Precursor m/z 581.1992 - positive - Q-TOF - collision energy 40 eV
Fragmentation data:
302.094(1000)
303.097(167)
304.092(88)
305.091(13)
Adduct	[2M+Na]+
Formula	C13H17N3O2S
Precursor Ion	C26H34N6NaO4S2+
